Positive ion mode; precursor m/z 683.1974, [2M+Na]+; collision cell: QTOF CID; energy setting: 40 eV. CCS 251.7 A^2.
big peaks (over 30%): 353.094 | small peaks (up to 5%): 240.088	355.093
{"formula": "C17H18N2O3S"}
